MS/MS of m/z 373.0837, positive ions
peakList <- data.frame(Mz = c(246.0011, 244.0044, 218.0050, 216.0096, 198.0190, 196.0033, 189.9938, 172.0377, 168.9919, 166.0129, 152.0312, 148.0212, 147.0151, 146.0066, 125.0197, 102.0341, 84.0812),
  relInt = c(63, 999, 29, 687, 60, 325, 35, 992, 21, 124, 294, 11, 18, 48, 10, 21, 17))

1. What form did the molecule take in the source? [M+H]+
2. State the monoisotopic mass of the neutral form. 372.0755
3. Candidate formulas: C16H15F3N2O3S (+2.4 ppm), C10H20N4O7S2 (-2.5 ppm), C11H19ClF5N2O2P (-7.7 ppm), C16H12F4N2O4 (+8.3 ppm); 167 CHNOPSFCl formulas within 10 ppm
4. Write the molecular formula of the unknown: C16H15F3N2O3S
5. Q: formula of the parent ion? C16H16F3N2O3S+
6. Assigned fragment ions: 244.0044 C10H5F3NOS+
7. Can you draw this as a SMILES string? Cc1c(C(=O)N2CCCC(C(=O)O)C2)sc2nc(C(F)(F)F)ccc12
8. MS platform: Bruker timsTOF Pro 2
9. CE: 60 eV
10. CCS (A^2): 181.3
